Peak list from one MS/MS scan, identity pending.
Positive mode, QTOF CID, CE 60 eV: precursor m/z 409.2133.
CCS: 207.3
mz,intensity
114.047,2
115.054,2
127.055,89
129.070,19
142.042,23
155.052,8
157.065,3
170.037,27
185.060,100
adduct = [M+H]+
neutral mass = 408.2049
precursor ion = C24H29N2O4+
fragments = 185.060 C12H9O2+; 170.037 C11H6O2+; 142.042 C10H6O+; 129.070 C10H9+; 127.055 C10H7+
formula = C24H28N2O4
rdbe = 12
groups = amide; methoxy; tertiary amine; benzene ring
smiles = COc1ccc(C(CNC(=O)c2cc3ccccc3cc2OC)N(C)C)cc1OC
